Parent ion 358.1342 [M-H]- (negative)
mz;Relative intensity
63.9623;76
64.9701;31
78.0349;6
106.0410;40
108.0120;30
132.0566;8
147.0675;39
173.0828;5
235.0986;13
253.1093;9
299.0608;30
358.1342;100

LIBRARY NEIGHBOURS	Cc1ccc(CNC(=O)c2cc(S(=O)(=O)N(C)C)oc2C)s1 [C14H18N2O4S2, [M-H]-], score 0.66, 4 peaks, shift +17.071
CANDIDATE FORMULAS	C17H21N5O2S (-0.3 ppm), C16H25NO6S (+3.4 ppm), C12H25NO11 (-3.6 ppm), C10H24ClFN7O2P (+3.7 ppm); 32 CHNOPSFCl formulas within 5 ppm
FORMULA	C17H21N5O2S
PRECURSOR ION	C17H20N5O2S-
SMILES	Cc1cc2c(NC(C)c3cccc(S(=O)(=O)N(C)C)c3)nccn2n1
INSTRUMENT	Orbitrap ID-X, MSn scans merged into one pseudo-MS2
COLLISION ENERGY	stepped or merged NCE 20/40/45/60
